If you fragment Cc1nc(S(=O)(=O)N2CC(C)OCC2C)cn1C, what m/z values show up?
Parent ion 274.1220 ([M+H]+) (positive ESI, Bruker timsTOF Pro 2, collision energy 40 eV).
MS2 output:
70.0656 26, 74.0063 9, 84.0812 39, 95.0608 69, 97.0764 8
98.0972 16, 100.0761 41, 101.0171 25, 114.0919 16, 115.0332 13
135.0920 8, 159.0224 100
CCS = 159.6
